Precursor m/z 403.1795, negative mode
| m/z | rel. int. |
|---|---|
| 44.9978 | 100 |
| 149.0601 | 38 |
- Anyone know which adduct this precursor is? [M+Cl]-
- Which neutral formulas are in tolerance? C22H28N2O3 (+0.3 ppm), C20H30F2N2S (+0.9 ppm), C18H32F3O2P (+2.4 ppm), C17H37ClN2S2 (+3.9 ppm); 22 CHNOPSFCl formulas within 5 ppm
- Top-ranked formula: C22H28N2O3
- Based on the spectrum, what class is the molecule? Benzenoids > Benzene and substituted derivatives > Benzoic acids and derivatives
- What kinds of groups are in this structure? amide; methoxy; benzene ring
- Structure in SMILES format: COc1cccc(C(=O)NN(C(=O)c2cc(C)cc(C)c2)C(C)(C)C)c1C
- What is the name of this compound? Methoxyfenozide
- Instrument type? Orbitrap ID-X
- Collision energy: 60% (normalized)
